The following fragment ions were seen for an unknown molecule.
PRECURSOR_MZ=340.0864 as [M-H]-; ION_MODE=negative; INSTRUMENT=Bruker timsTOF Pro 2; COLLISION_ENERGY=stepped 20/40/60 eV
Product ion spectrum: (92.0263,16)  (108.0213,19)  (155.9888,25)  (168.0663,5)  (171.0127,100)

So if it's [M-H]-, the molecule itself is 340.0864 + 1.0073 = 341.0937 Da.
Taking C15H19NO6S from the 77 candidates at 10 ppm (+1.1 ppm error, RDBE 7).
Working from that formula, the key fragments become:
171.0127 C7H7O3S-, loss of C8H11NO3
168.0663 C8H10NO3-, loss of C7H8O3S
155.9888 C6H4O3S-, loss of C9H14NO3
108.0213 C6H4O2-, loss of C9H14NO4S
92.0263 C6H4O-, loss of C9H14NO5S
Compound: CS(=O)(=O)c1ccc(OCCC(=O)N2CCC(C(=O)O)C2)cc1; Formula: C15H19NO6S
